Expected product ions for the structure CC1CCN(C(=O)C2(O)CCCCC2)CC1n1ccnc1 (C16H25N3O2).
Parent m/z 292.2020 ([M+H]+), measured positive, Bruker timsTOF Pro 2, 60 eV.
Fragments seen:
68.0503 ... 3.9 "C4H6N+"
69.0456 ... 8.9 "C3H5N2+"
69.0708 ... 10.7 "C5H9+"
70.0658 ... 4.4 "C4H8N+"
77.0394 ... 5.5 "C6H5+"
79.0549 ... 23.9 "C6H7+"
81.0706 ... 58.5 "C6H9+"
82.0664 ... 3.4 "C5H8N+"
96.0455 ... 2.2 "C5H6NO+"
96.0816 ... 3.7 "C6H10N+"
98.0970 ... 100.0 "C6H12N+"
99.0811 ... 14.2 "C6H11O+"
Collision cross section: 170.2
